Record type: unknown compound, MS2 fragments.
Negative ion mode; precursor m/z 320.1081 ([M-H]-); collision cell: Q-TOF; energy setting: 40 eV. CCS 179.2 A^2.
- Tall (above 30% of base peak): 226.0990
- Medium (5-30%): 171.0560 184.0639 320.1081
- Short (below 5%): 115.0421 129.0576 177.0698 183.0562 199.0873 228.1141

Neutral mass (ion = [M-H]-): 320.1081 + 1.0073 = 321.1154 Da.
Taking C15H19N3O3S from the 52 candidates at 10 ppm (+2.1 ppm error, RDBE 8).
Proposed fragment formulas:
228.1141 C13H14N3O-, loss of C2H4O2S
226.0990 C13H12N3O-, loss of C2H6O2S
184.0639 C11H8N2O-, loss of C4H10NO2S
183.0562 C11H7N2O-, loss of C4H11NO2S
171.0560 C10H7N2O-, loss of C5H11NO2S
Candidate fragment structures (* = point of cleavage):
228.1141 *N1CCN(C(=O)c2ccc3[nH]ccc3c2)CC1
226.0990 *N1CCN(C(=O)c2ccc3[nH]ccc3c2)CC1
Assigned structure CCS(=O)(=O)N1CCN(C(=O)c2ccc3[nH]ccc3c2)CC1; molecular formula C15H19N3O3S.
